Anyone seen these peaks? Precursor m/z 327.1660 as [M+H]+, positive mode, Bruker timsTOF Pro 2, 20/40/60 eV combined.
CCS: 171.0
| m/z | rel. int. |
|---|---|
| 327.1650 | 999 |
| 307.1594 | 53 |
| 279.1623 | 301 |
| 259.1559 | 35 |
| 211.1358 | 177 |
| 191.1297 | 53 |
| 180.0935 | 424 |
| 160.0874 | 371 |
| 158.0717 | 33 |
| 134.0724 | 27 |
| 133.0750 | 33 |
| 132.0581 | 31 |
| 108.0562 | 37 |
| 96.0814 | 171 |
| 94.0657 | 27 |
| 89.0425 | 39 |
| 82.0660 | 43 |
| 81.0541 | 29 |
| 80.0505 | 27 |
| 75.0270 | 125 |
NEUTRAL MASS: 326.1577
PRECURSOR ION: C15H24FN4OS+
FRAGMENTS: 279.1623 C14H20FN4O+, 180.0935 C9H11FN3+, 160.0874 C9H10N3+
NEUTRAL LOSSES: CH4S (methanethiol) to 279.1623
FORMULA: C15H23FN4OS
RDBE: 6
GROUPS: amide; aniline nitrogen; thioether; pyrrolidine; pyrimidine
SMILES: CSC(C)CC(=O)N(C)CC1CC(F)CN1c1ccncn1
